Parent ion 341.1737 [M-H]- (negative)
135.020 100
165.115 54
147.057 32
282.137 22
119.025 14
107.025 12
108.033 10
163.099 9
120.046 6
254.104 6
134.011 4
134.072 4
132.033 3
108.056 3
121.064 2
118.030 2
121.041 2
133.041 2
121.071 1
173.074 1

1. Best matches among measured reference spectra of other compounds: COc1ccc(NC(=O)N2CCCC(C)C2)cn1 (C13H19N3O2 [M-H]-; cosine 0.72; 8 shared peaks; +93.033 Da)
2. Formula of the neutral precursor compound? C17H22N6O2
3. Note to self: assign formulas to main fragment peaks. 165.115 C8H13N4-; 147.057 C8H7N2O-; 135.020 C6H3N2O2-
4. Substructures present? methoxy; urea; pyridine; piperidine
5. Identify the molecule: N-(6-methoxypyridin-3-yl)-4-{5H,6H,7H-pyrrolo[2,1-c][1,2,4]triazol-3-yl}piperidine-1-carboxamide
6. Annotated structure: COc1ccc(NC(=O)N2CCC(c3nnc4n3CCC4)CC2)cn1
7. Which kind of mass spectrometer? Bruker timsTOF Pro 2
8. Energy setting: 60 eV
9. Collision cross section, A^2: 198.8
